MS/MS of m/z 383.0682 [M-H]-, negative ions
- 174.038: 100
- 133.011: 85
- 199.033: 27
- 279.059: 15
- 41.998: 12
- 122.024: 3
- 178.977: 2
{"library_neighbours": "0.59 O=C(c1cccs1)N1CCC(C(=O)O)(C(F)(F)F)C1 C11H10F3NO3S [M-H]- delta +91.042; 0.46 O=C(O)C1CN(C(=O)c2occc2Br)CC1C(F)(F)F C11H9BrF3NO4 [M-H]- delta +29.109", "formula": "C17H15F3N2O3S", "fragments": "199.033 C11H7N2S-; 174.038 C7H6F2NO2-; 133.011 C5H3F2O2-; 122.024 C6H4NO2-; 41.998 CNO-", "diagnostic_ions": "41.998 = cyanate", "smiles": "Cc1nc(-c2ccccc2)c(C(=O)N2CC(C(=O)O)C(C(F)(F)F)C2)s1", "instrument": "Orbitrap ID-X", "collision_energy": "NCE 30%"}
